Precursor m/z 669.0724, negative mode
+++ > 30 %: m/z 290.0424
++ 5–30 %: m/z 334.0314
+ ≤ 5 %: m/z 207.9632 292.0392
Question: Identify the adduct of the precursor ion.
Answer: [2M-H]-
Question: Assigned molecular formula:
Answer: C13H15ClFNO4S
Question: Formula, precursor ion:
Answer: C26H29Cl2F2N2O8S2-
Question: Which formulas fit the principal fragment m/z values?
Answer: 290.0424 C12H14ClFNO2S-
Question: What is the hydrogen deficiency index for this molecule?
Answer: 6
Question: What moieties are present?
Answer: carboxylic acid; sulfonamide; benzene ring; pyrrolidine; aryl fluoride; aryl chloride
Question: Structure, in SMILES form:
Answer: O=C(O)C1CCN(S(=O)(=O)c2cc(F)cc(Cl)c2)C1CC
Question: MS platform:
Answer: Bruker timsTOF Pro 2
Question: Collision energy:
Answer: 40 eV
Question: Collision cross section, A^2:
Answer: 233.3
